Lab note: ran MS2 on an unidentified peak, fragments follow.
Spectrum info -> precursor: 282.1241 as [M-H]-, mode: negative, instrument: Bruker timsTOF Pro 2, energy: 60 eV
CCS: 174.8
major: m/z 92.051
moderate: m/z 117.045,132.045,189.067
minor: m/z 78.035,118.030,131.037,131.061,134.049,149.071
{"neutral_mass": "283.1321", "formula": "C16H17N3O2", "groups": "amide; benzene ring; pyridine", "smiles": "CNC(=O)c1ccc(NC(=O)CCc2cccnc2)cc1", "name": "N-methyl-4-[3-(pyridin-3-yl)propanamido]benzamide"}
